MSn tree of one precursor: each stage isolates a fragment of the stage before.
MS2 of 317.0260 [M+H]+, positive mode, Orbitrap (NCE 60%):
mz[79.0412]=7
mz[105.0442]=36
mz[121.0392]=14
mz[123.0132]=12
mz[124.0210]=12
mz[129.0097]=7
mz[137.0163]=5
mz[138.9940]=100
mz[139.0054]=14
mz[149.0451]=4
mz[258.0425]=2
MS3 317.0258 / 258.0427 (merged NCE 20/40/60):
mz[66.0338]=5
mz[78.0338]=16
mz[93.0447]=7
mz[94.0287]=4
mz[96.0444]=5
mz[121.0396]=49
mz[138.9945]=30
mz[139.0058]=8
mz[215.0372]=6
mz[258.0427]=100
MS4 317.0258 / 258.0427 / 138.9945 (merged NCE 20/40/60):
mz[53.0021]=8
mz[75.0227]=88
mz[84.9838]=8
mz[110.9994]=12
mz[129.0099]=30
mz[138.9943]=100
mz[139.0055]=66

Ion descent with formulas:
C14H10ClN4OS+, minus CHNS gives C13H9ClN3O+, minus C6H5N3 gives C7H4ClO+
Q: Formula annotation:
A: C14H9ClN4OS
Q: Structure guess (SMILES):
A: c1ncccc1-c1nnc(NC(=O)c2ccc(Cl)cc2)s1
Q: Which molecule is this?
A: 4-chloro-N-(5-pyridin-3-yl-1,3,4-thiadiazol-2-yl)benzamide
